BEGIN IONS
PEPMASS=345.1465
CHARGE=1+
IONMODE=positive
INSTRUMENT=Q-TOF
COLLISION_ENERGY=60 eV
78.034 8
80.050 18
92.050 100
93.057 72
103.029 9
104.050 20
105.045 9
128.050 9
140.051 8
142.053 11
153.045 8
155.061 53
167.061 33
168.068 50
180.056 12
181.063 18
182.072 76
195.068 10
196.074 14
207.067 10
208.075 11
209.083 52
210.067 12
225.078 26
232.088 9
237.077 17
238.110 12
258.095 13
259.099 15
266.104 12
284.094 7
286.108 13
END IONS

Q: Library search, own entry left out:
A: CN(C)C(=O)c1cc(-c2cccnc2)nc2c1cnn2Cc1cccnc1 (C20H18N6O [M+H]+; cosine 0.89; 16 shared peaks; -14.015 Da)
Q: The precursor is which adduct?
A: [M+H]+
Q: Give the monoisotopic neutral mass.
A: 344.1386
Q: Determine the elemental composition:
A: C19H16N6O
Q: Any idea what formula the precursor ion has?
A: C19H17N6O+
Q: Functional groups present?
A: amide; pyridine; pyrazole
Q: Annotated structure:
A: CNC(=O)c1cc(-c2cccnc2)nc2c1cnn2Cc1cccnc1
Q: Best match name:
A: N-methyl-6-(pyridin-3-yl)-1-[(pyridin-3-yl)methyl]-1H-pyrazolo[3,4-b]pyridine-4-carboxamide
